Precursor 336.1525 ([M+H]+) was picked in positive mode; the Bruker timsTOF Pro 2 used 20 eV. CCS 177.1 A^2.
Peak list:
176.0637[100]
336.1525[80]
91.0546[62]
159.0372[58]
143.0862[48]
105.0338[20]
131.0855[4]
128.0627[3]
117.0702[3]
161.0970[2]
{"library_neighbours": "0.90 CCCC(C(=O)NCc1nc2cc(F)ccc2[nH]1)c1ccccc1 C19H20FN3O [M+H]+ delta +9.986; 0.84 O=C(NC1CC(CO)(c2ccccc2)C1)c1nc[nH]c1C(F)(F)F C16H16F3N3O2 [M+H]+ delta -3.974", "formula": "C17H19F2N3O2", "name": "5-(difluoromethyl)-1-methyl-N-[(1r,3r)-3-(hydroxymethyl)-3-phenylcyclobutyl]-1H-pyrazole-3-carboxamide", "smiles": "Cn1nc(C(=O)NC2CC(CO)(c3ccccc3)C2)cc1C(F)F"}
